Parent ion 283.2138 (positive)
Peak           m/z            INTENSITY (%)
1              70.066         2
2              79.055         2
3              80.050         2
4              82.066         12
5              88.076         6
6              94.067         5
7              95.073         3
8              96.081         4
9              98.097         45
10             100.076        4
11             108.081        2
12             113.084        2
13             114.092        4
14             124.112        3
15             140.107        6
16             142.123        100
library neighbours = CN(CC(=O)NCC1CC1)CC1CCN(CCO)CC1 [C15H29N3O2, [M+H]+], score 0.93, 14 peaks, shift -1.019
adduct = [M+H]+
formula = C14H26N4O2
fragments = 142.123 C8H16NO+; 140.107 C8H14NO+; 100.076 C5H10NO+; 98.097 C6H12N+; 96.081 C6H10N+; 94.067 C6H8N+; 88.076 C4H10NO+; 82.066 C5H8N+
smiles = n1oc(CC)nc1CN(C)CC1CCN(CCO)CC1
name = 2-[4-({[(5-ethyl-1,2,4-oxadiazol-3-yl)methyl](methyl)amino}methyl)piperidin-1-yl]ethan-1-ol
instrument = Bruker timsTOF Pro 2
collision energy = 60 eV
